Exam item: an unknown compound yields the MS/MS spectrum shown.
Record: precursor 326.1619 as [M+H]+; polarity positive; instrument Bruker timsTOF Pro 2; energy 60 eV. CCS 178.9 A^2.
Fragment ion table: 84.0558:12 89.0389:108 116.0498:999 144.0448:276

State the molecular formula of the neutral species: C17H19N5O2. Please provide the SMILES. c12cccc(C(=O)N3CC(OC)CC3c3nncn3C)c1[nH]cc2. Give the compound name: 7-[(2S,4R)-4-methoxy-2-(4-methyl-4H-1,2,4-triazol-3-yl)pyrrolidine-1-carbonyl]-1H-indole.
